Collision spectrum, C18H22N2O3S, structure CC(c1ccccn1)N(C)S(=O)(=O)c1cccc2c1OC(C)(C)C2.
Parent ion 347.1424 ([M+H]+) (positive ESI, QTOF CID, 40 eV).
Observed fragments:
78.034 8
91.055 4
106.066 100
119.086 8
146.073 3
147.081 7
193.032 3
211.043 8
